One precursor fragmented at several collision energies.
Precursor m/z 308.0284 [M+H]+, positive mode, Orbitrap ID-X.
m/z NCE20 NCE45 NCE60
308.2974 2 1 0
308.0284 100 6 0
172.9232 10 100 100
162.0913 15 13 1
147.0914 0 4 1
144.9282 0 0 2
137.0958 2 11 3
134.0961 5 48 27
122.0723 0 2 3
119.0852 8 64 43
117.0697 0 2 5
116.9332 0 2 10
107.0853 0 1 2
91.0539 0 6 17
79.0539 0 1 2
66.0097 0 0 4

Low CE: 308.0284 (C14H15BrNO2+) most intense. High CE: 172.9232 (C5H2BrO2+) most intense.
{"fragments": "172.9232 C5H2BrO2+, 162.0913 C10H12NO+, 134.0961 C9H12N+, 119.0852 C9H11+", "formula": "C14H14BrNO2", "name": "5-bromo-N-mesityl-2-furamide", "smiles": "Cc1cc(C)c(NC(=O)c2ccc(Br)o2)c(C)c1"}
